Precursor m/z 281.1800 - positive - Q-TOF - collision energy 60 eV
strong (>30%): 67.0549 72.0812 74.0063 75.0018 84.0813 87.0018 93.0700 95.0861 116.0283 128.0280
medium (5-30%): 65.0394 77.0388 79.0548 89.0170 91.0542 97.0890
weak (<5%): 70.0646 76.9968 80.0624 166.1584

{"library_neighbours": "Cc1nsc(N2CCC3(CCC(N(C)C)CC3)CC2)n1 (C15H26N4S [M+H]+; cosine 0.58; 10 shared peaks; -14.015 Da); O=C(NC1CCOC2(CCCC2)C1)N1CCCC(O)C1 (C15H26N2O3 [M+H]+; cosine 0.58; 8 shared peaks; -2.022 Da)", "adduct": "[M+H]+", "candidate_formulas": "C15H30Cl2 (+1.0 ppm), C14H24N4S (+2.0 ppm), C13H26ClFN2O (+3.4 ppm); 12 CHNOPSFCl formulas within 10 ppm", "formula": "C14H24N4S", "smiles": "c1(NCC2CCCCC2N2CCCC2)nc(C)ns1", "name": "3-methyl-N-{[2-(pyrrolidin-1-yl)cyclohexyl]methyl}-1,2,4-thiadiazol-5-amine"}
